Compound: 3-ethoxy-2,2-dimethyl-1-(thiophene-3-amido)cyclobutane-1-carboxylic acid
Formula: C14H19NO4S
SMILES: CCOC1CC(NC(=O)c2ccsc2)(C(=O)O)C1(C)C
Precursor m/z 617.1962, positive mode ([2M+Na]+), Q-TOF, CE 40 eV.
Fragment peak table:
> 30 % at m/z 320.093 [C14H19NNaO4S+].
5–30 % at m/z 192.100 [C9H15NNaO2+].
≤ 5 % at m/z 164.106	220.004 [C8H7NNaO3S+].
Ion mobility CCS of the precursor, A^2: 248.5
